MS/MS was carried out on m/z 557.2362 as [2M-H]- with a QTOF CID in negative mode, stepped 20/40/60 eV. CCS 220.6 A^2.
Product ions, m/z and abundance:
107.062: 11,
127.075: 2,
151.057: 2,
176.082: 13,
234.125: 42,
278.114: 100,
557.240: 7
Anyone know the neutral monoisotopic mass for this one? 279.1219. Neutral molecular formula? C13H17N3O4. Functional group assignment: carboxylic acid, amide, morpholine, pyrimidine. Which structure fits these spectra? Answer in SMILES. Cc1ncc(C(=O)N2CCOCC2CC(=O)O)c(C)n1.
